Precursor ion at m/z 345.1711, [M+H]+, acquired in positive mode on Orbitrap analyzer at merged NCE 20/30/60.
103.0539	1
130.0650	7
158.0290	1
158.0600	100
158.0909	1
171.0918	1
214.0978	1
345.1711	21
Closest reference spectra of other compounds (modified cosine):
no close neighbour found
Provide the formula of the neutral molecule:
C21H20N4O
Groups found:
amide; benzene ring; indole; pyrrolidine; imidazole
Annotated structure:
Cn1cc(C(=O)N2CCCC2c2nc3ccccc3[nH]2)c2ccccc21
